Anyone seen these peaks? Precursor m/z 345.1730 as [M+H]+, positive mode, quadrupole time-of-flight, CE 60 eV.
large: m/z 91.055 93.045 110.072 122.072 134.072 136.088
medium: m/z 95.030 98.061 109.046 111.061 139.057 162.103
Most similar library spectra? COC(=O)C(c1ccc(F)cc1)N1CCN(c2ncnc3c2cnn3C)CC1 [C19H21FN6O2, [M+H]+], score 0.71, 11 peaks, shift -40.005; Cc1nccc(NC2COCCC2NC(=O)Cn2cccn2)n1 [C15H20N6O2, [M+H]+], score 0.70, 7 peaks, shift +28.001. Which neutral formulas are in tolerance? C18H21FN4O2 (+2.5 ppm), C17H26ClFN2O2 (-2.8 ppm), C18H30ClO2P (-4.3 ppm), C13H19F3N8 (-8.0 ppm), C11H26F2N6S2 (+8.4 ppm); 54 CHNOPSFCl formulas within 10 ppm. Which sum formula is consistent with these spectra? C18H21FN4O2. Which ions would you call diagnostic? 109.046 = fluorobenzyl. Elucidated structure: Cc1ccnc(N2CCN(C(=O)C(C)Oc3ccccc3F)CC2)n1.
